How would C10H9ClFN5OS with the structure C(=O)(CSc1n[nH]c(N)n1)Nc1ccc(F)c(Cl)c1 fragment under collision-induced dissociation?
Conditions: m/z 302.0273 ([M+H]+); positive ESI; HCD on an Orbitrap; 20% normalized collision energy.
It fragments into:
62.018 ; intensité 28 | 117.023 ; intensité 43 <C2H5N4S+> | 129.023 ; intensité 338 | 147.033 ; intensité 22 | 157.017 ; intensité 999 <C4H5N4OS+> | 284.017 ; intensité 28 <C10H8ClFN5S+> | 302.027 ; intensité 144 <C10H10ClFN5OS+>
